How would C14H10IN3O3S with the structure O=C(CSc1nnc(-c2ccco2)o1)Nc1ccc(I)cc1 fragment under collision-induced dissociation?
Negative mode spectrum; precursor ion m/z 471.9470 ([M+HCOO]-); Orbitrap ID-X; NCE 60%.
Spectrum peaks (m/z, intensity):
41.9980 28 CNO-
57.9751 72 CNS-
79.0184 49
107.0247 6 C5H3N2O-
126.9046 25 I-
135.0195 36 C6H3N2O2-
166.9917 32 C6H3N2O2S-
242.9425 100
283.9323 6
